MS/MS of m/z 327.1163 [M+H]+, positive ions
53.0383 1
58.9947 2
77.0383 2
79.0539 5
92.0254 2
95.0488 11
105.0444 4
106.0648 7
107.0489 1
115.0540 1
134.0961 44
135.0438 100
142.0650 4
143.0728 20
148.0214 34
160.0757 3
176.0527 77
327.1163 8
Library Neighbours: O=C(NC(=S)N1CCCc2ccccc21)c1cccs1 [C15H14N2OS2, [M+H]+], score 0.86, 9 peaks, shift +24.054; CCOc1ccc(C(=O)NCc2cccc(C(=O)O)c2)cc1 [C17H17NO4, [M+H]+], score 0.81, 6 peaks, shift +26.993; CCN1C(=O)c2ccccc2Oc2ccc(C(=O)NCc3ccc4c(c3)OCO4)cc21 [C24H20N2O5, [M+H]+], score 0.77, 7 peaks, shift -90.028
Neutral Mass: 326.1089
Formula: C18H18N2O2S
Precursor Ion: C18H19N2O2S+
Fragments: 176.0527 C10H10NS+, 148.0214 C8H6NS+, 135.0438 C8H7O2+, 134.0961 C9H12N+, 106.0648 C7H8N+, 95.0488 C6H7O+, 79.0539 C6H7+
Smiles: COc1ccccc1C(=O)NC(=S)N1CCCc2ccccc21
Instrument: Orbitrap ID-X
Collision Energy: NCE 20/30/60 merged
